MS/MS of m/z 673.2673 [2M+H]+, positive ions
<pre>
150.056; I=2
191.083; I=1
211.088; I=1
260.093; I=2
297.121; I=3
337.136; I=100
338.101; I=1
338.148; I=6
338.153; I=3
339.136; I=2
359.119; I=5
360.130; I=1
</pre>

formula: C17H18F2N2O3
fragments: 337.136 C17H19F2N2O3+
smiles: CNC(=O)c1ccc(OC)c(NCc2ccccc2OC(F)F)c1
instrument: Bruker timsTOF Pro 2
collision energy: 20 eV
ccs: 242.2
